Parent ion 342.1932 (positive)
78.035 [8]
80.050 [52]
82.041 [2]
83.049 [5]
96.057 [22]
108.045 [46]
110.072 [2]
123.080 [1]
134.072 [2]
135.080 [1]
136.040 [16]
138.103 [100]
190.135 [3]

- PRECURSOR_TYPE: [M+H]+
- Formulas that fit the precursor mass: C18H23N5O2 (+2.2 ppm), C15H33ClNO3P (-8.0 ppm), C11H28N5O5P (+9.1 ppm); 32 CHNOPSFCl formulas within 10 ppm
- what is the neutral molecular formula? C18H23N5O2
- Fragment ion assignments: 190.135 C11H16N3+; 138.103 C7H12N3+; 136.040 C7H6NO2+; 108.045 C6H6NO+; 96.057 C4H6N3+; 83.049 C5H7O+; 80.050 C5H6N+; 78.035 C5H4N+
- What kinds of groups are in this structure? amide; pyridine; pyrrolidine
- Structure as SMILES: O=C(Cn1ccccc1=O)N1CCCC1c1nnc2n1CCCCC2
- Instrument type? Bruker timsTOF Pro 2
- Which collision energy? 60 eV
- CCS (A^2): 176.6
